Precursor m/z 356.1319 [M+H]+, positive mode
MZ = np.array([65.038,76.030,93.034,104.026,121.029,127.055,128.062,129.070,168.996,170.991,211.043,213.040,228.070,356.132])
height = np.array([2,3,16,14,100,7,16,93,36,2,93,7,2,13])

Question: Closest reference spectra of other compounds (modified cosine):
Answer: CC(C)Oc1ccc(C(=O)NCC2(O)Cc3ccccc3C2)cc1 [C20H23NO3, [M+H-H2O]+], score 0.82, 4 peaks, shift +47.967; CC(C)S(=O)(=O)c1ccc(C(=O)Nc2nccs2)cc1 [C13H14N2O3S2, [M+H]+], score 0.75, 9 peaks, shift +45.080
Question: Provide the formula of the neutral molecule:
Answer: C20H21NO3S
Question: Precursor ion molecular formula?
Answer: C20H22NO3S+
Question: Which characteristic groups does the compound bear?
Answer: amide, sulfone, benzene ring
Question: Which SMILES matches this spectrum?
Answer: CC(C)S(=O)(=O)c1ccc(C(=O)NC2C3Cc4ccccc4C32)cc1
Question: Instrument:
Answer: Bruker timsTOF Pro 2
Question: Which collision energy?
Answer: 20/40/60 eV combined
Question: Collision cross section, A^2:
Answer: 189.2
